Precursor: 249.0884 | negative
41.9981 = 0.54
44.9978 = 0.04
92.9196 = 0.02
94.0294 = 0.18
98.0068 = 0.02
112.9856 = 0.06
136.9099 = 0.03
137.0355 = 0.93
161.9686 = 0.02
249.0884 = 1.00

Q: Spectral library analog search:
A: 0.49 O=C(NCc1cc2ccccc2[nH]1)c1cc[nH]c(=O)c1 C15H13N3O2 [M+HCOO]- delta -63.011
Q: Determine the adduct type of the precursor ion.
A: [M-H]-
Q: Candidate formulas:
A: C12H14N2O4 (+1.3 ppm), C9H15FN2O5 (-3.3 ppm), C13H10N6 (-4.1 ppm); 6 CHNOPSFCl formulas within 5 ppm
Q: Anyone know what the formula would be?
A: C12H14N2O4
Q: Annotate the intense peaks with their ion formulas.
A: 137.0355 C6H5N2O2-; 94.0294 C5H4NO-; 44.9978 CHO2-; 41.9981 CNO-
Q: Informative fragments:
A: 41.9981 = cyanate
Q: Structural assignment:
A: O=C(NCC1(C(=O)O)CCC1)c1cc[nH]c(=O)c1
Q: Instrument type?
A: Orbitrap ID-X
Q: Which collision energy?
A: NCE 20/30/60 merged
